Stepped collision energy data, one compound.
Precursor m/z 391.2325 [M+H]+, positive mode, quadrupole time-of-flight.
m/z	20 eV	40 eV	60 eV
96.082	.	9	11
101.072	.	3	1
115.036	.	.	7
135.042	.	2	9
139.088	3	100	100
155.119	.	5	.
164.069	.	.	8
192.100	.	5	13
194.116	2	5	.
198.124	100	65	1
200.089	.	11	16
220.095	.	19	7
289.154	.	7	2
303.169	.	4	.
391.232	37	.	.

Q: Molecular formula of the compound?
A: C18H29F3N4O2
Q: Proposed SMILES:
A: CNC(=O)CN1CCC(NC(=O)N2CCC(C(F)(F)F)C3(CCC3)C2)CC1
